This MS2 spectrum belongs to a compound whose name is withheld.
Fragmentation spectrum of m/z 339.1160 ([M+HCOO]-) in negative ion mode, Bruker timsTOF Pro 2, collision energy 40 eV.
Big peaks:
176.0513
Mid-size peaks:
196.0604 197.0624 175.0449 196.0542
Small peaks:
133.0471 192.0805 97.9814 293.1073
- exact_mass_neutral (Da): 294.1180
- Formula, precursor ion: C16H17F2N2O4-
- Product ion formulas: 176.0513 C10H7FNO-
- Annotation, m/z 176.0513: C10H7FNO-
- If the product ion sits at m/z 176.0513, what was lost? C6H10FNO3
- Which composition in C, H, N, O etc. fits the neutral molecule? C15H16F2N2O2
- Total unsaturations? 8
- What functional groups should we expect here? amide, benzene ring, aryl fluoride
- Resolved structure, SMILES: CC1(C(N)=O)CN(C(=O)C2CC2c2ccc(F)cc2F)C1
